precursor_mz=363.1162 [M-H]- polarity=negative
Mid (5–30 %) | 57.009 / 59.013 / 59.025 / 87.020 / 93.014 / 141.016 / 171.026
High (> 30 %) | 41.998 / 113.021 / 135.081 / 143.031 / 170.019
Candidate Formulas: C18H18F2N2O4 (0.0 ppm), C14H25N2O5PS (+3.6 ppm), C13H27ClF2N2OS2 (+3.7 ppm), C9H17F5N8S (+4.9 ppm); 60 CHNOPSFCl formulas within 5 ppm
Formula: C18H18F2N2O4
Fragments: 171.026 C8H5F2O2-; 170.019 C8H4F2O2-; 143.031 C7H5F2O-; 135.081 C9H11O-; 113.021 C6H3F2-; 87.020 C2H3N2O2-; 57.009 CHN2O-; 41.998 CNO-
Instrument: Orbitrap ID-X
Collision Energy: NCE 60%
